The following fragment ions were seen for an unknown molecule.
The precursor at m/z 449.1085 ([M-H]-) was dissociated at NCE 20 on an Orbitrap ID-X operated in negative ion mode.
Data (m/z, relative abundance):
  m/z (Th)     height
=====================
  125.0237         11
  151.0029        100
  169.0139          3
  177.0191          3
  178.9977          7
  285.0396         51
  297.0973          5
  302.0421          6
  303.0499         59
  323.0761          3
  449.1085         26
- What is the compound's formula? C21H22O11
- Structure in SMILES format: C1(O)C(C)OC(OC2C(=O)c3c(O)cc(O)cc3OC2c2ccc(O)c(O)c2)C(O)C1O
- Has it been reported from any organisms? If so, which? Smilax glabra, Vitis vinifera, Hypericum perforatum, Engelhardia roxburghiana and 18 more
